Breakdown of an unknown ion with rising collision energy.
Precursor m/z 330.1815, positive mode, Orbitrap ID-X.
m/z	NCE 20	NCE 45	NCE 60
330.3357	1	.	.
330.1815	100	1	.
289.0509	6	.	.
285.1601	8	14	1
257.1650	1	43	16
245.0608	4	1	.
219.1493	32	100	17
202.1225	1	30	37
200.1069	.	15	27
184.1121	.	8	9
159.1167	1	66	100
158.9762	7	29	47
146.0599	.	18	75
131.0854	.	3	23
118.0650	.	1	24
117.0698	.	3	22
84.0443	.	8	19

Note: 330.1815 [C18H24N3O3+] is the top peak at low CE, replaced by 159.1167 [C12H15+] once the energy is high.
{"adduct": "[M+H]+", "formula": "C18H23N3O3", "smiles": "NCCCCCc1cccc2c1CN(C1CCC(=O)NC1=O)C2=O", "name": "Lenalidomide-C5-NH2"}
